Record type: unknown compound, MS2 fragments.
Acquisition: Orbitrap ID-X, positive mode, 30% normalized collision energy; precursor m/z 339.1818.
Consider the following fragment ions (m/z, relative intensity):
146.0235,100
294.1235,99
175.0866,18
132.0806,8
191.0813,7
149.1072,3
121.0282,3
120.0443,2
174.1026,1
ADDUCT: [M+H]+
NEUTRAL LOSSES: C2H7N (dimethylamine or ethylamine) to 294.1235
FORMULA: C19H22N4O2
SMILES: CCNC(=O)c1ccc(NC(=O)N2CCCC2c2cccnc2)cc1
